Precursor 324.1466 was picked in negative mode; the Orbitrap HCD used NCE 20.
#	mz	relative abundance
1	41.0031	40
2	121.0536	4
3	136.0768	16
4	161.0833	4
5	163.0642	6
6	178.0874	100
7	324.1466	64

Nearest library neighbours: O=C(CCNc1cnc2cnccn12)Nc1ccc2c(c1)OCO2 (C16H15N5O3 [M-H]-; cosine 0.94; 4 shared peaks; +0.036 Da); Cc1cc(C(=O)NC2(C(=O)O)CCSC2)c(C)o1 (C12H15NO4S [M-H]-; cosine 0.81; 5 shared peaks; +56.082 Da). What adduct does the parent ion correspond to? [M-H]-. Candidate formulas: C17H19N5O2 (0.0 ppm), C14H23ClF3N3 (+1.9 ppm), C12H19F4N5O (+4.0 ppm), C16H23NO6 (+4.1 ppm), C14H25F2NO3S (+4.8 ppm); 15 CHNOPSFCl formulas within 5 ppm. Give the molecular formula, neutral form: C17H19N5O2. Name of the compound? 3-({IMIDAZO[1,2-A]PYRAZIN-3-YL}AMINO)-N-(4-METHOXY-2-METHYLPHENYL)PROPANAMIDE. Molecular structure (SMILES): C(CNc1cnc2cnccn12)C(=O)Nc1ccc(OC)cc1C.
